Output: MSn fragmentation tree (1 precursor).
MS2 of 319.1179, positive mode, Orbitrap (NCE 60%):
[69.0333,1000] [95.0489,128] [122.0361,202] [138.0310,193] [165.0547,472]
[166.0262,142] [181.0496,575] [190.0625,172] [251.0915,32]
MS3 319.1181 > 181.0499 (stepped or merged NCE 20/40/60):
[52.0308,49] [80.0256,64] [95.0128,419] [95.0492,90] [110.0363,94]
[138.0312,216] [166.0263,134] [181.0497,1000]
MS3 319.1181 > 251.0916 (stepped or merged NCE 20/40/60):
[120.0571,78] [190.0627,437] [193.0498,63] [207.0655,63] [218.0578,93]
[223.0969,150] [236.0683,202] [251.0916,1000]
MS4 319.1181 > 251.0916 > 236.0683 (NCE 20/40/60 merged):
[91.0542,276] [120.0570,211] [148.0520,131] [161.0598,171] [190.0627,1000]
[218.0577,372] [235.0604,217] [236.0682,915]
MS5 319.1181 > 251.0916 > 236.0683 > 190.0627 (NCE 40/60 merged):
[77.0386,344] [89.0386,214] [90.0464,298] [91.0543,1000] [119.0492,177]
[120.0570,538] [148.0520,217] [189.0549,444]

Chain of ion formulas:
C17H19O6+ -(C8H10O2)-> C9H9O4+
C17H19O6+ -(C4H4O)-> C13H15O5+ -(CH3)-> C12H12O5+ -(CH2O2)-> C11H10O3+
Question: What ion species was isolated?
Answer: [M+H]+
Question: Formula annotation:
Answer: C17H18O6
Question: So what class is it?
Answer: Organoheterocyclic compounds / Benzofurans
Question: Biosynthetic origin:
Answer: Polyketides; Aromatic polyketides; Griseofulvins
Question: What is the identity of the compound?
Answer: Dechlorogriseofulvin
Question: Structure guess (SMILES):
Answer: COC1=CC(=O)CC(C)C12Oc1cc(OC)cc(OC)c1C2=O
